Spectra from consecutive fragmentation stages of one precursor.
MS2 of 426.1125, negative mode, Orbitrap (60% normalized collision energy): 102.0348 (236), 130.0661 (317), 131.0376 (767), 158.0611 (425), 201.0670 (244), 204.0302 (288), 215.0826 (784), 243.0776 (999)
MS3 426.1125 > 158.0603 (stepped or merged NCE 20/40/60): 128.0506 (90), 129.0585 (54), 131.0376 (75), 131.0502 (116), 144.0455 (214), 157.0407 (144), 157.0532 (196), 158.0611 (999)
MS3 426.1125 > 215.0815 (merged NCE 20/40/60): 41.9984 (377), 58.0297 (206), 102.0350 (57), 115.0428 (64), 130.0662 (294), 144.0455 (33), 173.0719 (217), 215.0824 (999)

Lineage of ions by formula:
C21H20N3O5S- -(C9H9NO3S)-> C12H11N2O2-
ADDUCT	[M-H]-
FORMULA	C21H21N3O5S
SMILES	c1(NC(C)=O)onc(C)c1-c1ccc(OC)c(S(=O)(=O)N2CCc3ccccc32)c1
NAME	N-{4-[3-(2,3-DIHYDRO-1H-INDOLE-1-SULFONYL)-4-METHOXYPHENYL]-3-METHYL-1,2-OXAZOL-5-YL}ACETAMIDE
